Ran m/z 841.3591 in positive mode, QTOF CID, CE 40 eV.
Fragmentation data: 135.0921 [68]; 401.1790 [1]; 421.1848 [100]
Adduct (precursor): [2M+H]+. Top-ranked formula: C21H23F3N4O2. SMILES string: Cn1ncc2c1CCCC2NC(=O)C1CC(=O)N(Cc2cccc(C(F)(F)F)c2)C1.
